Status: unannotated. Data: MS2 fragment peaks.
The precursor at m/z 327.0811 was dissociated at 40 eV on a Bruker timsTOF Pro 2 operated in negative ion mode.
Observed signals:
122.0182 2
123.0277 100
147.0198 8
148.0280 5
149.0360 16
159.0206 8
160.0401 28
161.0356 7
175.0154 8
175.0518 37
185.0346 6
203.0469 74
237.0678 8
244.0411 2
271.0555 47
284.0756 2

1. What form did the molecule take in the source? [M-H]-
2. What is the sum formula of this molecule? C17H16N2O3S
3. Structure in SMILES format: CC1Oc2ccc(NC(=O)c3cc4c(s3)CCC4)cc2NC1=O
